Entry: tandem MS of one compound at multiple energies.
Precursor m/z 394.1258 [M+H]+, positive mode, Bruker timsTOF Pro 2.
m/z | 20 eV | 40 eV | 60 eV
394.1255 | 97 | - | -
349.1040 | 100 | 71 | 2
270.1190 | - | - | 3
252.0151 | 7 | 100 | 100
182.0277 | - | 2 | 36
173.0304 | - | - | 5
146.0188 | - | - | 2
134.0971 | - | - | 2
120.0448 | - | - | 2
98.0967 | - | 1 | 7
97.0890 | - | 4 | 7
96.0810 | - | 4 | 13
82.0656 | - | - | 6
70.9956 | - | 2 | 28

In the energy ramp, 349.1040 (C17H21N2O2S2+) starts as the base peak and 252.0151 (C11H10NO2S2+) ends as it.
1. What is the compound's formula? C18H23N3O3S2
2. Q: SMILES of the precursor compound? CC1(C(N)=O)CCCCN1Cc1csc(-c2ccc(S(C)(=O)=O)cc2)n1
3. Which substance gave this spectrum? 1-{[2-(4-methanesulfonylphenyl)-1,3-thiazol-4-yl]methyl}-2-methylpiperidine-2-carboxamide
